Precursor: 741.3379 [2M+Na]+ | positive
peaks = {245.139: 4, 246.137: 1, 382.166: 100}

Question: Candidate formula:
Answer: C18H22FN5O2
Question: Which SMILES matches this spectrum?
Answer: COC1CC(CNC(=O)Cc2ncccc2F)N(c2cc(C)ncn2)C1
Question: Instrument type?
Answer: Bruker timsTOF Pro 2
Question: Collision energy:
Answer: stepped 20/40/60 eV
Question: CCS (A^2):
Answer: 252.8
